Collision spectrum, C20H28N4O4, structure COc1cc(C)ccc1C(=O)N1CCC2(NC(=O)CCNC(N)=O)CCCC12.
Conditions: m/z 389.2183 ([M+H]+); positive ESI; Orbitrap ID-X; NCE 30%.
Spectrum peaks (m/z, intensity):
dominant (30-100%) at m/z 149.059.
intermediate (5-30%) at m/z 166.086 / 317.186 / 329.186 / 372.192.
minor (0-5%) at m/z 181.133 / 258.149 / 346.212.
